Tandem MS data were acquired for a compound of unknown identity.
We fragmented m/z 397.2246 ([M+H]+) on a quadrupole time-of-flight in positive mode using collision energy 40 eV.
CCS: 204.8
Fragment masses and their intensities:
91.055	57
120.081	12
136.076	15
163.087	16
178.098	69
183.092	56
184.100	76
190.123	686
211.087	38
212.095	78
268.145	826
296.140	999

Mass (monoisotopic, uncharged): 396.2161. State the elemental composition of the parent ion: C22H29N4O3+. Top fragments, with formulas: 296.140 C17H18N3O2+; 268.145 C16H18N3O+; 212.095 C13H12N2O+; 190.123 C12H16NO+; 184.100 C12H12N2+. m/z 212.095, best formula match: C13H12N2O+. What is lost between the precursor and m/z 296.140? C5H11NO. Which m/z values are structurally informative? 91.055 = benzyl/tropylium. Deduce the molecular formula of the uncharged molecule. C22H28N4O3. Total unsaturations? 11. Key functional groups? amide; alcohol; tertiary amine; aniline nitrogen; benzene ring; pyridine; piperidine. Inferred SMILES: c1ccc(C(C(=O)Nc2ccc(N3CCOCC3)cn2)N2CCC(O)CC2)cc1.
